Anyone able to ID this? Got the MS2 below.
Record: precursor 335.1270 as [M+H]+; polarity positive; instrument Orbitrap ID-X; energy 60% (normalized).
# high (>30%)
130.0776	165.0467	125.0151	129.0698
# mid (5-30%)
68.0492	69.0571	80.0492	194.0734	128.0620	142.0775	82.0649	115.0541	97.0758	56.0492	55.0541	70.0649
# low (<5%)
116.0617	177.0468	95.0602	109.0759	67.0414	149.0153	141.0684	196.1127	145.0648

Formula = C16H19ClN4O2
Smiles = O=C(O)Cn1cc(CCN2CCCC2c2cccc(Cl)c2)nn1
